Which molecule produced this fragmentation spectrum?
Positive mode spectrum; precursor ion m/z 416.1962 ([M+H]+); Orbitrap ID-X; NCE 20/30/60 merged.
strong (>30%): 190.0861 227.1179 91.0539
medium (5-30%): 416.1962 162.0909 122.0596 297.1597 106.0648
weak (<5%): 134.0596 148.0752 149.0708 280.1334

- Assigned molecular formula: C25H25N3O3
- Inferred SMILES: COc1ccc(N2CC(NC(=O)N(Cc3ccccc3)c3ccccc3)CC2=O)cc1
